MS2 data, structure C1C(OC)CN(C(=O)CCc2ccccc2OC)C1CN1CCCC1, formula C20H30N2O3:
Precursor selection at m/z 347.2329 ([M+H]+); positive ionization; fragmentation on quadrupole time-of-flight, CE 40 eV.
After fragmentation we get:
strong (>30%): 121.0650 276.1599
medium (5-30%): 82.0652 91.0543 114.0915
weak (<5%): 93.0699 135.0805 136.1123
